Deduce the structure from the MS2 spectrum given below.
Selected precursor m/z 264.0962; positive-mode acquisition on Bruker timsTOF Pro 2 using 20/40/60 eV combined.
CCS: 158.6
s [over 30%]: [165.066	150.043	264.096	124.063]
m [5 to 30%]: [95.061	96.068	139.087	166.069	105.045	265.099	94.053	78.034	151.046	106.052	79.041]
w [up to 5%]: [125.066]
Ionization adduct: [M+H]+. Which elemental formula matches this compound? C10H12F3N3O2. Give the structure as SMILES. COc1ncc(C)cc1NC(=O)NCC(F)(F)F.
